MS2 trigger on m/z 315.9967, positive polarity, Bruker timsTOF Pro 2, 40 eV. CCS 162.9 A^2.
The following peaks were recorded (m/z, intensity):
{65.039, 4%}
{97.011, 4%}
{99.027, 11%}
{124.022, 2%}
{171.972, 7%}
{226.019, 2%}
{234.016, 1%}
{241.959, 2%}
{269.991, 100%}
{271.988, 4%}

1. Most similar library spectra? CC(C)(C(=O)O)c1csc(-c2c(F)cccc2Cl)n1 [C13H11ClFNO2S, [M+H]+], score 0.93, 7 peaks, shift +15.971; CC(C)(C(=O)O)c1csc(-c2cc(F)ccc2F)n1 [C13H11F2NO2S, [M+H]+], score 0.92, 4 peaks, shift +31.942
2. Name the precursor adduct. [M+H]+
3. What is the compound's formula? C13H11Cl2NO2S
4. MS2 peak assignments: 269.991 C12H10Cl2NS+
5. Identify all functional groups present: carboxylic acid; benzene ring; thiazole; aryl chloride
6. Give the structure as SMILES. c1cc(Cl)c(-c2nc(C(C)(C)C(=O)O)cs2)c(Cl)c1
